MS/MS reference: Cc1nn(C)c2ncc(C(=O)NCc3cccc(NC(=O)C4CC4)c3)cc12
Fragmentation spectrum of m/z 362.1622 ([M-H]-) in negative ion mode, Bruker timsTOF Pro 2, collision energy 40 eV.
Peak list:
moz 92.051, i 7
moz 119.062, i 5
moz 146.072, i 90
moz 147.055, i 10
moz 160.076, i 52
moz 187.087, i 5
moz 215.082, i 100
moz 216.081, i 4
moz 362.162, i 25
